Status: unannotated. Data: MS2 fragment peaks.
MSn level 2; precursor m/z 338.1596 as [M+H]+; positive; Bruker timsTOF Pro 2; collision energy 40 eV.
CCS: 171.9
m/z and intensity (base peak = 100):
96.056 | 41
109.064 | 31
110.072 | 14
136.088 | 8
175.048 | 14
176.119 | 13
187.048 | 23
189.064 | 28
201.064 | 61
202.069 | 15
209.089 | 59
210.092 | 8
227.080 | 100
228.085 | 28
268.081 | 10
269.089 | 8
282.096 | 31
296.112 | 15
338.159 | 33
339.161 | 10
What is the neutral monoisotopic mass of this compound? 337.1514
Formula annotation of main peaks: 227.080 C11H10F3N2+, 209.089 C11H11F2N2+, 201.064 C9H8F3N2+
Which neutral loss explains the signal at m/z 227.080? C5H9N3
From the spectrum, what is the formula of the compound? C16H18F3N5
Index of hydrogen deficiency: 9
Top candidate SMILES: FC(F)(F)c1cccc(N2CCC(c3nncn3C3CC3)CC2)n1
